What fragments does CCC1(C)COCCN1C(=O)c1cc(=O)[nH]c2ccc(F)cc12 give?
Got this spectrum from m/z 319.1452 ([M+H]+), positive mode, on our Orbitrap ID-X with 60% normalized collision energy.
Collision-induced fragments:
m/z 134.040 : 100, 162.035 : 28, 190.030 : 19, 164.051 : 17, 69.070 : 13, 41.039 : 12, 177.059 : 9.
